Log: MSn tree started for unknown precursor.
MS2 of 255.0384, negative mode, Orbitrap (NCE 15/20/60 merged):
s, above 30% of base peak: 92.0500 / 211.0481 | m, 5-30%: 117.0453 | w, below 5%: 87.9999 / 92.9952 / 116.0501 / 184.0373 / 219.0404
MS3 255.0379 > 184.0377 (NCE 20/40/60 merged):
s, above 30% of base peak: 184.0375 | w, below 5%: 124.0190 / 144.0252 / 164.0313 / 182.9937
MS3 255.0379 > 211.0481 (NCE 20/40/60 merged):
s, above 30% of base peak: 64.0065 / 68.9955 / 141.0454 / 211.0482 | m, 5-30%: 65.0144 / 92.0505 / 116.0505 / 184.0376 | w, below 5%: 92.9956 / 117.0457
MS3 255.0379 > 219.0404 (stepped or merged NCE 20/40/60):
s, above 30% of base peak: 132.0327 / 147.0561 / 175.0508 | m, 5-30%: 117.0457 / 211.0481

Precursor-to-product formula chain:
C11H6F3N2O2- -(CO2)-> C10H6F3N2-
C11H6F3N2O2- -(C3)-> C8H6F3N2O2-
Question: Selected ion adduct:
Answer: [M-H]-
Question: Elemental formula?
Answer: C11H7F3N2O2
Question: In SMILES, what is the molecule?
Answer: O=C(O)c1cnn(-c2ccccc2)c1C(F)(F)F
Question: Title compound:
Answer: 1-phenyl-5-(trifluoromethyl)-1H-pyrazole-4-carboxylic acid
